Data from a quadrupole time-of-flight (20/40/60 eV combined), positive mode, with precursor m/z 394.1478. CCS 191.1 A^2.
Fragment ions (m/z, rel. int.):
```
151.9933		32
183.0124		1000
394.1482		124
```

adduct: [M+H]+
precursor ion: C23H24NO3S+
formula: C23H23NO3S
rdbe: 13
smiles: CS(=O)(=O)c1ccccc1C(=O)NCCC(c1ccccc1)c1ccccc1
